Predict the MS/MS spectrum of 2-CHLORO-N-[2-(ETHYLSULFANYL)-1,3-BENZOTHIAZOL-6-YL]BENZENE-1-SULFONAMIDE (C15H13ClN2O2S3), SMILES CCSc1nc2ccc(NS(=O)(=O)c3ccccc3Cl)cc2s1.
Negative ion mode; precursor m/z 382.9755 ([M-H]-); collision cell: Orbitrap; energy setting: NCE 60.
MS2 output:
353.9349 9
352.9274 2
289.9731 4
288.9656 3
262.9625 3
253.9967 6
252.9891 3
190.0526 2
178.9733 16
174.9615 100
111.0000 8
98.9306 14
57.9751 15
